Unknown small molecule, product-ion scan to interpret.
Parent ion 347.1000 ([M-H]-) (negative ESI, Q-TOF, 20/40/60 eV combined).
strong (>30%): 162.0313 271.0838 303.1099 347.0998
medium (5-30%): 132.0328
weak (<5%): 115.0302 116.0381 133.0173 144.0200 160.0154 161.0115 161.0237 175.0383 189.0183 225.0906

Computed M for [M-H]-: 347.1000 + 1.0073 = 348.1073
Accurate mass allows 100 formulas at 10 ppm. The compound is C15H16N4O6 (+0.8 ppm, 10 rings plus double bonds).
Fragments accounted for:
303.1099 C14H15N4O4-, loss of carbon dioxide (CO2)
271.0838 C13H11N4O3-, loss of C2H4O3
162.0313 C7H4N3O2-, loss of C8H11NO4
132.0328 C7H4N2O-, loss of C8H11N2O5
116.0381 C7H4N2-, loss of C8H11N2O6
Structural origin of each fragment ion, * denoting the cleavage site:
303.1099 *C1(COC)CCN(C(=O)c2n[nH]c3ccc([N+](=O)[O-])cc23)C1
271.0838 *CC1(*)CCN(C(=O)c2n[nH]c3ccc([N+](=O)[O-])cc23)C1
162.0313 *c1n[nH]c2ccc([N+](=O)[O-])cc12
116.0381 *c1ccc2[nH]nc(*)c2c1
Identity: 3-(methoxymethyl)-1-(5-nitro-1H-indazole-3-carbonyl)pyrrolidine-3-carboxylic acid, C15H16N4O6, structure O(C)CC1(C(=O)O)CCN(C(=O)c2n[nH]c3ccc([N+](=O)[O-])cc23)C1.
